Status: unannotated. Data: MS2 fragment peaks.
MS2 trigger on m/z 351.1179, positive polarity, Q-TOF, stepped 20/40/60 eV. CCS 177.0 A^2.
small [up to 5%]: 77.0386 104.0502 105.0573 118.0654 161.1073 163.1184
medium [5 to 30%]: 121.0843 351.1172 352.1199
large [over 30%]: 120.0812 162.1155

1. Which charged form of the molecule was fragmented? [M+H]+
2. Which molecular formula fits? C17H19FN2O3S
3. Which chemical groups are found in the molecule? methoxy, aniline nitrogen, sulfonamide, benzene ring, piperazine, aryl fluoride
4. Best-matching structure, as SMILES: COc1ccc(F)cc1S(=O)(=O)N1CCN(c2ccccc2)CC1
